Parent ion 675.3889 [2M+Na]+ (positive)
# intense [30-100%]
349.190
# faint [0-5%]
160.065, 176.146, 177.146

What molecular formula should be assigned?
C20H26N2O2
Which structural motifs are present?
amide; benzene ring
In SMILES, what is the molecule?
C(Cc1c(C)noc1C)C(=O)N1CC(c2ccccc2)(C(C)C)C1
MS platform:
Bruker timsTOF Pro 2
Energy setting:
60 eV
CCS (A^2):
262.3
